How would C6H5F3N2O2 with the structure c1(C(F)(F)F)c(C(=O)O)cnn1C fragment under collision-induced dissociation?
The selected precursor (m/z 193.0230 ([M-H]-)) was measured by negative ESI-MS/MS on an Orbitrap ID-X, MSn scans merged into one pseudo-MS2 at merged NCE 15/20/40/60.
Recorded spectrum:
193.022 : 0.08 = C6H4F3N2O2- / 149.033 : 0.84 = C5H4F3N2- / 149.021 : 0.17 / 129.027 : 0.10 = C5H3F2N2- / 129.015 : 0.11 / 109.009 : 0.21 / 106.004 : 0.08 / 89.003 : 0.08 / 79.030 : 0.48 = C4H3N2- / 68.996 : 1.00 = CF3- / 66.999 : 0.06 / 65.014 : 0.11 = C3HN2- / 64.006 : 0.32 = C3N2-
